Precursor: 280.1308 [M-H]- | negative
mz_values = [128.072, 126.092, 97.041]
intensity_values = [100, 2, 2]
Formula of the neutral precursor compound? C13H19N3O4
Deduce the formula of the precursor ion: C13H18N3O4-
Can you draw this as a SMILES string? Cc1noc(CCCC(=O)N2CCCCC2C(=O)O)n1
Title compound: 1-[4-(3-methyl-1,2,4-oxadiazol-5-yl)butanoyl]piperidine-2-carboxylic acid
MS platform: Bruker timsTOF Pro 2
Which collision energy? 40 eV
Collision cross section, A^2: 172.1
